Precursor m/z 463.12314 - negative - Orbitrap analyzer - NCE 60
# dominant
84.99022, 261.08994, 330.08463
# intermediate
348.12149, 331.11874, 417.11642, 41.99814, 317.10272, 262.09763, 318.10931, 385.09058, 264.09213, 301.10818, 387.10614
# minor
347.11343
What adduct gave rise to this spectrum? [M+HCOO]-
Elemental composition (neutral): C20H17F3N4O3
Deduced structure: O=C(NCCO)c1cccc(-c2cc(Nc3ccc(OC(F)(F)F)cc3)ncn2)c1
What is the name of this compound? GNF-5
